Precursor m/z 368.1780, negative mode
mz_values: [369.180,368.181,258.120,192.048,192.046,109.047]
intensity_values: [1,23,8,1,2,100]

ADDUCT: [M-H]-
NEUTRAL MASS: 369.1853
CANDIDATE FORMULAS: C21H24FN3O2 (+0.1 ppm), C18H25F2N3O3 (-3.0 ppm), C17H33Cl2NO3 (+4.1 ppm); 50 CHNOPSFCl formulas within 10 ppm
FORMULA: C21H24FN3O2
SMILES: N1(C(=O)CNC(=O)Cc2cccc(F)c2)CCN(C)CC1c1ccccc1
INSTRUMENT: Bruker timsTOF Pro 2
COLLISION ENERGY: 20/40/60 eV combined
CCS: 188.4
